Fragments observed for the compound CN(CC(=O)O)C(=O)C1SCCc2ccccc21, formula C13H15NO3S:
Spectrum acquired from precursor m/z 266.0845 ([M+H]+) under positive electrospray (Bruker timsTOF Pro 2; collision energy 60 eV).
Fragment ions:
30-100%: [115.055 [C9H7+]]
5-30%: [134.019 [C8H6S+], 149.043 [C9H9S+]]
0-5%: [89.039 [C7H5+], 91.055 [C7H7+], 105.070 [C8H9+]]
CCS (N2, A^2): 154.2
